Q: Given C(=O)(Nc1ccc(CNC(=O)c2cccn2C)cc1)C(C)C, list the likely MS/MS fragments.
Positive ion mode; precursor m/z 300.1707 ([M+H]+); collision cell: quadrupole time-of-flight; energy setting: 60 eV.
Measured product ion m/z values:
strong (>30%): 106.065
medium (5-30%): 77.039 79.055 108.045
weak (<5%): 80.050
Collision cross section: 178.6
